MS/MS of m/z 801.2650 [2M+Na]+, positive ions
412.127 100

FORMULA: C22H19N3O4
FRAGMENTS: 412.127 C22H19N3NaO4+
INSTRUMENT: Bruker timsTOF Pro 2
COLLISION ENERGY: 20/40/60 eV combined
CCS: 271.3
